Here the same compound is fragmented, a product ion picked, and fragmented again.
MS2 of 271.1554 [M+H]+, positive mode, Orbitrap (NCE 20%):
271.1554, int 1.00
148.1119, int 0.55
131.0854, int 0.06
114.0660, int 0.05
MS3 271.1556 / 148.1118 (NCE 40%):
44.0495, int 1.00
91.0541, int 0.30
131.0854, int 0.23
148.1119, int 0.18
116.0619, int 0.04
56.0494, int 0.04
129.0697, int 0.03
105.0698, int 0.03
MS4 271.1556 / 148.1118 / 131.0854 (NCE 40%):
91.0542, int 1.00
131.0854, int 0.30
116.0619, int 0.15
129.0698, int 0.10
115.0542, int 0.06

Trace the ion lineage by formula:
C15H19N4O+, minus C5H5N3O gives C10H14N+, minus H3N gives C10H11+
1. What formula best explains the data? C15H18N4O
2. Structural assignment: Cc1nc(CC(=O)N2Cc3ccccc3CC2C)n[nH]1
